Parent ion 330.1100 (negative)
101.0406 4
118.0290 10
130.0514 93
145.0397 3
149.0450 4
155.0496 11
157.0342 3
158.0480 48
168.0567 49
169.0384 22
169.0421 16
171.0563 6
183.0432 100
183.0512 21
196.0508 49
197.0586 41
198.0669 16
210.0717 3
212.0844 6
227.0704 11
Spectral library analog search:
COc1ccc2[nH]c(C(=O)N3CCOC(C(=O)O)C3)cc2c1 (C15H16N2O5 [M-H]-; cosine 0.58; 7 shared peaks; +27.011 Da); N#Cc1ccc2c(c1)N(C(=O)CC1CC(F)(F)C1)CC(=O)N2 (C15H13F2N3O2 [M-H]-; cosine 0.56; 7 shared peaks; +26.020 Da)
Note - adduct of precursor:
[M-H]-
Q: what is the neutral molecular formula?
C16H17N3O5
Major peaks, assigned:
212.0844 C12H10N3O-, 171.0563 C10H7N2O-, 169.0421 C10H5N2O-, 168.0567 C10H6N3-, 158.0480 C6H8NO4-, 130.0514 C5H8NO3-
Structural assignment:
COc1ccc(-c2n[nH]cc2C(=O)N2CCOC(C(=O)O)C2)cc1
MS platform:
Bruker timsTOF Pro 2
Collision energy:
60 eV
CCS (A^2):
183.6
